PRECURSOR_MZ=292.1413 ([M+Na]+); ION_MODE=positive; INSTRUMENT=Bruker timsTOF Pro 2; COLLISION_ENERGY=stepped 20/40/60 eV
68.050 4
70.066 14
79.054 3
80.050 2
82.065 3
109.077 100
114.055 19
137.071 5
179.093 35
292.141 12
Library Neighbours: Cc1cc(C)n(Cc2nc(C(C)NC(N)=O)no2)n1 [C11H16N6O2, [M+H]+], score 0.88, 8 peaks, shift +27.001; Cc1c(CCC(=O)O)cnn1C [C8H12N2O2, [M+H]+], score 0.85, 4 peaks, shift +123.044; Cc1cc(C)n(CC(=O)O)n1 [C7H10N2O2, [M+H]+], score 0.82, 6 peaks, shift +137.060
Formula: C16H19N3O
Fragments: 109.077 C6H9N2+; 79.054 C6H7+; 70.066 C4H8N+; 68.050 C4H6N+
Smiles: c1(O)ccccc1N1CCN(Cc2cccnc2)CC1
